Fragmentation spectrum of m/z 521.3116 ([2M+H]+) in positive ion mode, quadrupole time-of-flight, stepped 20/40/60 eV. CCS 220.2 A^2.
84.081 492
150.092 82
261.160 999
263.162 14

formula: C15H20N2O2
precursor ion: C30H41N4O4+
fragments: 261.160 C15H21N2O2+; 150.092 C9H12NO+; 84.081 C5H10N+
smiles: O=C(C1CCCCN1)N1CCc2c(O)cccc2C1
